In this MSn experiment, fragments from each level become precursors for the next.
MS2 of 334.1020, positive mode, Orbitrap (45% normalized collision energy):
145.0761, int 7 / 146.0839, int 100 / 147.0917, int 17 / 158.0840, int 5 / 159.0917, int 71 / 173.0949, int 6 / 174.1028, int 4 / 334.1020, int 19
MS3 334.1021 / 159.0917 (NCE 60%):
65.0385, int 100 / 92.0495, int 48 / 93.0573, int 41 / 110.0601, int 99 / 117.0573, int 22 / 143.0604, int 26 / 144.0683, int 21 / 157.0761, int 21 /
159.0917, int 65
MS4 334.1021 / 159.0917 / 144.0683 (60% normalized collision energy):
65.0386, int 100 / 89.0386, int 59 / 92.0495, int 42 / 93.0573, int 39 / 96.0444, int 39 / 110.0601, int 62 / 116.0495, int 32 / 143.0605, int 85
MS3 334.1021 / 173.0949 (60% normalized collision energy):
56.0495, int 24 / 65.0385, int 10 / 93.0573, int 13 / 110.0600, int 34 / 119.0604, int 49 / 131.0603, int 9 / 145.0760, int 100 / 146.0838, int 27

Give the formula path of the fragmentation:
C16H17FN3O2S+, minus C6H6FNO2S gives C10H11N2+, minus CH3 gives C9H8N2+
C16H17FN3O2S+, minus C6H6FO2S gives C10H11N3+
Which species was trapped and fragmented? [M+H]+. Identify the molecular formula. C16H16FN3O2S. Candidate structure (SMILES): Cc1ccn2cc(CCNS(=O)(=O)c3ccc(F)cc3)nc2c1.
